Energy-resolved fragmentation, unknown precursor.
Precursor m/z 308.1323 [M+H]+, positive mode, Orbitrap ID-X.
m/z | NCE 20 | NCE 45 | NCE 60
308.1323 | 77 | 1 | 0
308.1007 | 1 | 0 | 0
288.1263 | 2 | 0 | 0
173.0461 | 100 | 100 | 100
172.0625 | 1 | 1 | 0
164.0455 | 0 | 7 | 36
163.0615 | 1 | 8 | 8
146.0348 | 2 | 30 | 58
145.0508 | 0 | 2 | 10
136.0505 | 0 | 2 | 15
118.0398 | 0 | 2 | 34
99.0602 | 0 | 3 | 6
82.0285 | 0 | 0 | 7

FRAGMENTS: 173.0461 C8H5N4O+
FORMULA: C14H15F2N5O
NAME: N-(4,4-difluorocyclohexyl)-2-(1H-1,2,4-triazol-1-yl)pyridine-3-carboxamide
SMILES: O=C(NC1CCC(F)(F)CC1)c1cccnc1-n1cncn1
